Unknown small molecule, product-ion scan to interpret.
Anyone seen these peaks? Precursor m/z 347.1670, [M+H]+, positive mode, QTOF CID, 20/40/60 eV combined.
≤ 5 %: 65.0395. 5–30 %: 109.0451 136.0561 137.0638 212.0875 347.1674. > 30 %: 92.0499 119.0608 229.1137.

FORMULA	C21H19FN4
SMILES	Fc1ccc(C(Cn2cnc3ccccc32)NCc2ccncc2)cc1
